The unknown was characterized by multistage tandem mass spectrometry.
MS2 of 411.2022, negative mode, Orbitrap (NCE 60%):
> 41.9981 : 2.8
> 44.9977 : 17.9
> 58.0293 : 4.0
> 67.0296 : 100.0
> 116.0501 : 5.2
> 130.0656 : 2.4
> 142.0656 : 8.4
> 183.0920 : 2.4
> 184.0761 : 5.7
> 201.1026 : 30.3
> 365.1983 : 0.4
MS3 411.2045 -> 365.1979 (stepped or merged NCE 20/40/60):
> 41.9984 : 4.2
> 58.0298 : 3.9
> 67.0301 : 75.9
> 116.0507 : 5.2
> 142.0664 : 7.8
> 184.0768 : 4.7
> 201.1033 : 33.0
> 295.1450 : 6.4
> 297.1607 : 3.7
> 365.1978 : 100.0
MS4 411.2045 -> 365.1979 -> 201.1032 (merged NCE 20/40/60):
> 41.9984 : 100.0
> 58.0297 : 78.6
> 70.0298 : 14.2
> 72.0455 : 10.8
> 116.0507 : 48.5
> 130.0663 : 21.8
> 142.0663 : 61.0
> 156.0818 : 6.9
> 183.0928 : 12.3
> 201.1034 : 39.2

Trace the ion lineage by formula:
C22H27N4O4- -(CH2O2)-> C21H25N4O2- -(C9H12N2O)-> C12H13N2O-
Question: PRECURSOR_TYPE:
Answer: [M+HCOO]-
Question: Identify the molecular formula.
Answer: C21H26N4O2
Question: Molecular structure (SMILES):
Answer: c1cncn1CC1CC(O)C(NC(=O)CCCc2c[nH]c3ccccc23)C1
